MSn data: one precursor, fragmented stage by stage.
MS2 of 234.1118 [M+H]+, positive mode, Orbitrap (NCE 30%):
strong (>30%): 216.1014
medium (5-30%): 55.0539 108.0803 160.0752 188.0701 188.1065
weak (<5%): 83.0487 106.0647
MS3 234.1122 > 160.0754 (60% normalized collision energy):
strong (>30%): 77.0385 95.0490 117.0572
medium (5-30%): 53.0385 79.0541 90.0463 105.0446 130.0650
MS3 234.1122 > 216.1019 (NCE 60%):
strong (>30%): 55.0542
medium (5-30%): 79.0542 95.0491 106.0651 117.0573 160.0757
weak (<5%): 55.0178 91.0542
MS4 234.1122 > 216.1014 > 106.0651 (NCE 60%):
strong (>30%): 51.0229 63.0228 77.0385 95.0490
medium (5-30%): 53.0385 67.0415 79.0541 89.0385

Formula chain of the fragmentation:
C13H16NO3+ -(C3H6O2)-> C10H10NO+
C13H16NO3+ -(H2O)-> C13H14NO2+ -(C6H6O2)-> C7H8N+
Formula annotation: C13H15NO3
Name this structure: 5-(Cyclobutanecarboxamido)-2-methylbenzoic acid
Give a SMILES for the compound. Cc1ccc(NC(=O)C2CCC2)cc1C(=O)O
